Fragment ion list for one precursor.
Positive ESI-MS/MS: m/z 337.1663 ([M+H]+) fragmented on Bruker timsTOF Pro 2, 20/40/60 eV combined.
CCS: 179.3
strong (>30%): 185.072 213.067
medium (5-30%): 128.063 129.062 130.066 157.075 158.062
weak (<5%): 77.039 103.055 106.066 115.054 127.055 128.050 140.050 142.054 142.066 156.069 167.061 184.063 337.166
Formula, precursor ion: C19H21N4O2+. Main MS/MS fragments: 213.067 C12H9N2O2+; 185.072 C11H9N2O+; 157.075 C10H9N2+. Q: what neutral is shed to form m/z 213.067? C7H12N2. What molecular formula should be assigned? C19H20N4O2. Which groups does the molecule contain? amide, nitrile, benzene ring. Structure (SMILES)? N#CC1(CNC(=O)Cn2nc(-c3ccccc3)ccc2=O)CCCC1.
